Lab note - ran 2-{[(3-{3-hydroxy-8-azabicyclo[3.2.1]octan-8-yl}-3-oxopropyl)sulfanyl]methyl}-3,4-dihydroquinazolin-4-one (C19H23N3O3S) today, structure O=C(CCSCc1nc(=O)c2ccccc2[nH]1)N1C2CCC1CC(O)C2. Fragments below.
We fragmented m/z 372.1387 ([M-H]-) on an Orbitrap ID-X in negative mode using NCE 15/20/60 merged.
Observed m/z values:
{"data": [[41.9981,5.8,"CNO-"],[145.0401,14.4,"C8H5N2O-"],[158.0479,8.4,"C9H6N2O-"],[159.0557,3.5,"C9H7N2O-"],[191.0277,100.0,"C9H7N2OS-"],[372.1384,5.7,"C19H22N3O3S-"]]}
